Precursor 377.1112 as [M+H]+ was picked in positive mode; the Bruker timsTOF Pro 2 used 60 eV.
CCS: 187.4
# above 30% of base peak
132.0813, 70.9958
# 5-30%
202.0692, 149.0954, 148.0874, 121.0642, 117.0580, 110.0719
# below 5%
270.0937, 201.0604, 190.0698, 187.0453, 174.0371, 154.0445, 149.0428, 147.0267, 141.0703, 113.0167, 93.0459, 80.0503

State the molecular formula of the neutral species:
C17H20N4O2S2
In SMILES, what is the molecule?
CCc1ccc(-c2nc(CS(=O)(=O)c3nnc(C)n3CC)cs2)cc1
